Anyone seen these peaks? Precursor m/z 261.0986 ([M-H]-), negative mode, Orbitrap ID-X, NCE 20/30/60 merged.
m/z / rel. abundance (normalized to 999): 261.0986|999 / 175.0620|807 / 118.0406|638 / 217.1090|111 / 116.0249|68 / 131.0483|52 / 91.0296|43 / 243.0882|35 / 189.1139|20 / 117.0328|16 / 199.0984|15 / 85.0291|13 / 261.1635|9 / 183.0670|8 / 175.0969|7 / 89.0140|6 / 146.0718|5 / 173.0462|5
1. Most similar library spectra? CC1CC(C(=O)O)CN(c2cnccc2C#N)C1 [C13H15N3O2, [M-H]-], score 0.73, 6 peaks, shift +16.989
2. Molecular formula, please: C12H14N4O3
3. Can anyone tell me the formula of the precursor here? C12H13N4O3-
4. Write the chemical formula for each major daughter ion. 243.0882 C12H11N4O2-, 217.1090 C11H13N4O-, 175.0620 C8H7N4O-, 118.0406 C6H4N3-, 116.0249 C6H2N3-
5. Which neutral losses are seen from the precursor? H2O (water) to 243.0882, CO2 (carbon dioxide) to 217.1090
6. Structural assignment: c12cc[nH]c1ncnc2C(=O)N(C)CCCC(=O)O
